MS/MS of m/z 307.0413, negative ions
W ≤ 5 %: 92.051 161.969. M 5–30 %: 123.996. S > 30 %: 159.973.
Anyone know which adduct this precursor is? [M-H]-. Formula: C15H14Cl2N2O. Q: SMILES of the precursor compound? c1c(Cl)ccc(NC(=O)C(C)Nc2ccccc2)c1Cl. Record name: N-(2,4-dichlorophenyl)-2-(phenylamino)propanamide. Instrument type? Bruker timsTOF Pro 2. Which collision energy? 40 eV. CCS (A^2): 170.5.
